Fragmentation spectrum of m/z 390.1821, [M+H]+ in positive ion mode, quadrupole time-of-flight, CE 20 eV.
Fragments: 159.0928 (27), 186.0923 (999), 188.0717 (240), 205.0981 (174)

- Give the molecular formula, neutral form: C23H23N3O3
- What's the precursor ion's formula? C23H24N3O3+
- Top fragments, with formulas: 205.0981 C11H13N2O2+, 188.0717 C11H10NO2+, 186.0923 C12H12NO+
- Anything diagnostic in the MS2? 159.0928 = tryptophan immonium
- What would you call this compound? 3-(1H-indol-3-yl)-2-[4-(1H-indol-3-yl)butanamido]propanoic acid
- Proposed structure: c1cccc2c(CCCC(=O)NC(Cc3c[nH]c4ccccc34)C(=O)O)c[nH]c12
